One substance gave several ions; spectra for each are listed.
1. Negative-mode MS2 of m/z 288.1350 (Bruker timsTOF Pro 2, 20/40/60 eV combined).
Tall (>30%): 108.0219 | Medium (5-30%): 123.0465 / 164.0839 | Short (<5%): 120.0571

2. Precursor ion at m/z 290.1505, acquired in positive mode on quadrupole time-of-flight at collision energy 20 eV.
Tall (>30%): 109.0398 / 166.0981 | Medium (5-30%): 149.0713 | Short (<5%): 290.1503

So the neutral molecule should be 289.1423 from 288.1350 as [M-H]-, 289.1432 from 290.1505 as [M+H]+.
Deduce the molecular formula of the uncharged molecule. C15H19N3O3
Can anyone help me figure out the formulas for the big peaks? from the [M+H]+ precursor, 166.0981 C8H12N3O+; 149.0713 C8H9N2O+; 109.0398 C5H5N2O+
Canonical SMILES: O(c1ccc(OC)cc1)C(C)CNC(=O)c1cc(C)n[nH]1
